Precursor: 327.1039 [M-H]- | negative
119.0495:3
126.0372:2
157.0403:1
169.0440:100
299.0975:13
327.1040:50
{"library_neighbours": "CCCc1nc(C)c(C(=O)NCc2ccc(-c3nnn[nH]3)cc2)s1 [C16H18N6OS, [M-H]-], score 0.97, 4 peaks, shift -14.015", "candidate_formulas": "C17H19F3OS (+0.9 ppm), C15H16N6OS (+1.7 ppm), C12H22FO7P (+7.5 ppm); 65 CHNOPSFCl formulas within 10 ppm", "formula": "C15H16N6OS", "rdbe": "11", "smiles": "CCCc1ncc(C(=O)NCc2ccc(-c3nnn[nH]3)cc2)s1", "name": "2-propyl-N-{[4-(1H-1,2,3,4-tetrazol-5-yl)phenyl]methyl}-1,3-thiazole-5-carboxamide", "instrument": "Bruker timsTOF Pro 2", "collision_energy": "20/40/60 eV combined", "ccs": "194.3"}
